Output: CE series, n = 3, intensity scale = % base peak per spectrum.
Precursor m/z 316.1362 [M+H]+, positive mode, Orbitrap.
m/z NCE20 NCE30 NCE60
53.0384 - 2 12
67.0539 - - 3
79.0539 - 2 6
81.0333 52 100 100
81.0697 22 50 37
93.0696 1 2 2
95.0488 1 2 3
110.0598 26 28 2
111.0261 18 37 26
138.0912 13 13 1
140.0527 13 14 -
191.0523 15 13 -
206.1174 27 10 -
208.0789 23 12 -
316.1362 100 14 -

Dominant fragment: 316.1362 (C18H22NO2S+) at low energy, 81.0333 (C5H5O+) at high energy.
{"formula": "C18H21NO2S", "smiles": "O=C(C1CC=CCC1)N(CCc1cccs1)Cc1ccoc1"}
